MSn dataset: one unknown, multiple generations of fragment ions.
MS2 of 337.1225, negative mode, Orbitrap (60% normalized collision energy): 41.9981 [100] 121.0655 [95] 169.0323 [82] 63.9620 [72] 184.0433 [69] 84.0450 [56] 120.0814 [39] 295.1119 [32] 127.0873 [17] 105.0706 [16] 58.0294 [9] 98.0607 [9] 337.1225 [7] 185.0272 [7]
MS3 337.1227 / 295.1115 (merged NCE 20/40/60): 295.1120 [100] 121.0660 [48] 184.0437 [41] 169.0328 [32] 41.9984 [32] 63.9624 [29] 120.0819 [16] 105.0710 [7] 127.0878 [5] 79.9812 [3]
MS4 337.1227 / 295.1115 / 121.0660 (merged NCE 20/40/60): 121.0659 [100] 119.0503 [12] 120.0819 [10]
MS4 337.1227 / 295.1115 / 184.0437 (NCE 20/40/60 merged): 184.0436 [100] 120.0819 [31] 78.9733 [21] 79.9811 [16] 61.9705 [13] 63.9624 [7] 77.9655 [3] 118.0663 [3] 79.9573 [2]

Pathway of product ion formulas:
C16H21N2O4S-, minus C2H2O gives C14H19N2O3S-, minus C6H9NO gives C8H10NO2S-
- What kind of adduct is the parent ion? [M-H]-
- Which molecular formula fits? C16H22N2O4S
- Structure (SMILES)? CC(=O)N1CCCC(C(=O)NS(=O)(=O)c2ccc(C)c(C)c2)C1
